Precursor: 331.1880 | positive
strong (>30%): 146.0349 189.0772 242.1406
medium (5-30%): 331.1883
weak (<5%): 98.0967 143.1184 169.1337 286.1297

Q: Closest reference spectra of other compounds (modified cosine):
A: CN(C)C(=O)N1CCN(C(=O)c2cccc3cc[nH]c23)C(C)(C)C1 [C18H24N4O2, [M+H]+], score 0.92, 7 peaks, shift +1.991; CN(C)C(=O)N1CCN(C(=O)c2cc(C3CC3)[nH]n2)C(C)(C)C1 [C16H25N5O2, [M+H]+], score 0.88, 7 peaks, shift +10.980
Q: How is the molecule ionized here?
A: [M+H]+
Q: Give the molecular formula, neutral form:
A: C16H22N6O2
Q: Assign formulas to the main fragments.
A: 286.1297 C14H16N5O2+, 242.1406 C13H16N5+, 189.0772 C9H9N4O+, 169.1337 C9H17N2O+, 146.0349 C7H4N3O+, 143.1184 C7H15N2O+, 98.0967 C6H12N+
Q: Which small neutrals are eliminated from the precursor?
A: C2H7N (dimethylamine or ethylamine) to 286.1297
Q: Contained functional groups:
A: amide, urea, piperazine, pyrazole, pyrimidine
Q: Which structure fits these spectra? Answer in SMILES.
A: CN(C)C(=O)N1CCN(C(=O)c2cnn3cccnc23)C(C)(C)C1
Q: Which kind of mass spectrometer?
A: Bruker timsTOF Pro 2
Q: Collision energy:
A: 20 eV
Q: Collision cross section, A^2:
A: 174.4
